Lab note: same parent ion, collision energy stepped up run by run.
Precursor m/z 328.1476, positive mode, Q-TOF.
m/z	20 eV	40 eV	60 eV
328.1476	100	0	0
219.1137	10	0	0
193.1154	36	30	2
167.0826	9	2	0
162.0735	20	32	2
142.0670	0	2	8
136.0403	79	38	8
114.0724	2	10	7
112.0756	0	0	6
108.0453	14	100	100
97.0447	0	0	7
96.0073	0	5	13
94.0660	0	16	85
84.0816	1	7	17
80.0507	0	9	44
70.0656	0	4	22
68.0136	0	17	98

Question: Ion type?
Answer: [M+H]+
Question: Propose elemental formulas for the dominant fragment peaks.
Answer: 193.1154 C8H15F2N2O+, 162.0735 C7H10F2NO+, 114.0724 C6H9FN+, 96.0073 C4H2NO2+, 84.0816 C5H10N+, 70.0656 C4H8N+, 68.0136 C3H2NO+
Question: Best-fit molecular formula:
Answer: C15H19F2N3O3
Question: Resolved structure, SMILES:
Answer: CN(C(=O)c1conc1C1CC1)C1CC(NC(=O)C(C)(F)F)C1
